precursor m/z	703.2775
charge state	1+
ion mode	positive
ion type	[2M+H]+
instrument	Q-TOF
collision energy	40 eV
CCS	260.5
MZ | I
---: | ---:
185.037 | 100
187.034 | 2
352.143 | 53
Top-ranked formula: C17H22ClN3O3
SMILES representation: COc1cc(CNc2nnc(CC3CCCC3)o2)cc(Cl)c1OC
